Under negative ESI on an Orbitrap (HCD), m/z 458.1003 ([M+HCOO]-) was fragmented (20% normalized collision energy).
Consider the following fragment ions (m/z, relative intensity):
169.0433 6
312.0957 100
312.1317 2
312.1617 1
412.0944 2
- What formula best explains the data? C18H18F3N3O3S
- Structure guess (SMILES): c1cc(NC(=O)CC2CSc3nc(C(C)C)cc(=O)n32)ccc1OC(F)(F)F
